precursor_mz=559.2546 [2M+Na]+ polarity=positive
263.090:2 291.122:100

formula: C15H16N4O
fragments: 291.122 C15H16N4NaO+
smiles: O=C(CCc1nnc[nH]1)N1C2CCC1c1ccccc12
instrument: Bruker timsTOF Pro 2
collision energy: 40 eV
ccs: 231.2
